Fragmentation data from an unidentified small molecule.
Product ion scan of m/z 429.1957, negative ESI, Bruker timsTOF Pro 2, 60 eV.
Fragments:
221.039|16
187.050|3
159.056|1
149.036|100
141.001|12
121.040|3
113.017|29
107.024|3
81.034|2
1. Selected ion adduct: [M-H]-
2. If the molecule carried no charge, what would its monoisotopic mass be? 430.2039
3. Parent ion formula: C22H29N4O3S-
4. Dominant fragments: 113.017 C4H5N2S-
5. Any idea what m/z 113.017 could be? C4H5N2S-
6. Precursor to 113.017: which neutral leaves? C18H24N2O3
7. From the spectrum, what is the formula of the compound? C22H30N4O3S
8. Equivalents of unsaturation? 10
9. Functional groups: amide, tertiary amine, furan, thiazole
10. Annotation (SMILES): Cc1occc1C(=O)Nc1nc(CC(=O)NCCN2CC=C(C(C)(C)C)CC2)cs1
